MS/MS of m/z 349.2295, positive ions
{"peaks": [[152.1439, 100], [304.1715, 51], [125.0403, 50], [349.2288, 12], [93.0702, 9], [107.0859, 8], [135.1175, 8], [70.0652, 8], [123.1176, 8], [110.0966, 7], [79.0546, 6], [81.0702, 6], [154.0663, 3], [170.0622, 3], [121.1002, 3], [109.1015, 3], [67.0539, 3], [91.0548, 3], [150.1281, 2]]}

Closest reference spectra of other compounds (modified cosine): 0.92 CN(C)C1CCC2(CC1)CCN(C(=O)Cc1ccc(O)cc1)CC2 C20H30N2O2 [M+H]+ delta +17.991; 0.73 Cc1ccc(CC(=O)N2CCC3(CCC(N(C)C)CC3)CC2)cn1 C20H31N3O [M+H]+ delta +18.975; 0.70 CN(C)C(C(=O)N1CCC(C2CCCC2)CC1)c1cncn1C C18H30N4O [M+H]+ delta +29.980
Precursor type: [M+H]+
Formula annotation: C20H29FN2O2
What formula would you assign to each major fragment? 304.1715 C18H23FNO2+; 152.1439 C10H18N+; 125.0403 C7H6FO+
Which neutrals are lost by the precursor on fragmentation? C2H7N (dimethylamine or ethylamine) to 304.1715
Enter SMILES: C1CC2(CCC(N(C)C)CC2)CCN1C(=O)Cc1ccc(O)c(F)c1
Instrument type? Bruker timsTOF Pro 2
Energy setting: 40 eV
CCS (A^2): 185.3
